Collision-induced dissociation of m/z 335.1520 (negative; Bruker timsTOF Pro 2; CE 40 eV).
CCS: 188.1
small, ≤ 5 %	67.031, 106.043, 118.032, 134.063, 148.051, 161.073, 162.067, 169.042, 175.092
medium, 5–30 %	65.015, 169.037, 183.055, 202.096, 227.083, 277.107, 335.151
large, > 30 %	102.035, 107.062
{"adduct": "[M-H]-", "neutral_mass": "336.1586", "candidate_formulas": "C19H20N4O2 (+1.9 ppm), C14H20F4N4O (+5.8 ppm), C12H25FN6S2 (+7.9 ppm); 44 CHNOPSFCl formulas within 10 ppm", "formula": "C19H20N4O2", "fragments": "227.083 C13H11N2O2-, 107.062 C6H7N2-, 102.035 C7H4N-", "smiles": "N#Cc1cccc(C2(NC(=O)c3cnn(C4CC4)c3)CCOCC2)c1", "name": "N-[4-(3-cyanophenyl)oxan-4-yl]-1-cyclopropyl-1H-pyrazole-4-carboxamide"}
